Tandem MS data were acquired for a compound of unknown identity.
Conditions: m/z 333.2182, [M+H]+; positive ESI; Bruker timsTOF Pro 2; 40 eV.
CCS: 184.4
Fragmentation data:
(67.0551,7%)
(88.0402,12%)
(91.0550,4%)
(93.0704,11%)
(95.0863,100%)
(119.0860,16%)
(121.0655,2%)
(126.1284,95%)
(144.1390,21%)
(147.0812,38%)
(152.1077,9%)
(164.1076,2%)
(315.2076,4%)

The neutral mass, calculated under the [M+H]+ assumption, is 333.2182 - 1.0073 = 332.2109 Da.
Entry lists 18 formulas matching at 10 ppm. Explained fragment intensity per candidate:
C12H28N8OS +0.7 ppm, 81%
C19H28N2O3 +2.8 ppm, 94%
C13H29N6O2P +5.9 ppm, 82%
C12H25FN8O2 +7.4 ppm, 81%
C14H26F2N6O -8.1 ppm, 81%
Final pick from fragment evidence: C19H28N2O3, at +2.8 ppm, RDBE 7.
Key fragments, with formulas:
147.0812 C10H11O+, loss of C9H18N2O2
144.1390 C8H18NO+, loss of C11H11NO2
126.1284 C8H16N+, loss of C11H13NO3
119.0860 C9H11+, loss of C10H18N2O3
95.0863 C7H11+, loss of C12H18N2O3
93.0704 C7H9+, loss of C12H20N2O3
88.0402 C3H6NO2+, loss of C16H23NO
Conclusion: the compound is Cc1cccc2c1OCC(NC(=O)N(C)CC1CCCCC1O)C2, formula C19H28N2O3.
